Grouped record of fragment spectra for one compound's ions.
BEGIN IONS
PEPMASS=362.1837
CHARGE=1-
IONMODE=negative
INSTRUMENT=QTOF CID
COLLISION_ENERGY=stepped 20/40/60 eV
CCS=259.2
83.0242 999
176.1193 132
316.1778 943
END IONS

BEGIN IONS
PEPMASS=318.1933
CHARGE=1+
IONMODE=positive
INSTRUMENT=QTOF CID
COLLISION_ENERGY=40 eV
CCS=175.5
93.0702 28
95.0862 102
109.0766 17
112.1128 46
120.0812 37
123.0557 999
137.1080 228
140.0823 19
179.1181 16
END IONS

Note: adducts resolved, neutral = 317.1855 from 362.1837 as [M+HCOO]-, 317.1860 from 318.1933 as [M+H]+.
Formula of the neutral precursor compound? C16H23N5O2
Q: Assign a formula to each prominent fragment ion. from the [M+HCOO]- precursor, 316.1778 C16H22N5O2-; 176.1193 C10H14N3-; 83.0242 C3H3N2O-
Putative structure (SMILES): Cc1nc(C2(NC(=O)c3n[nH]c(C)c3C)CCCCCC2)no1
Assigned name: 4,5-dimethyl-N-[1-(5-methyl-1,2,4-oxadiazol-3-yl)cycloheptyl]-1H-pyrazole-3-carboxamide
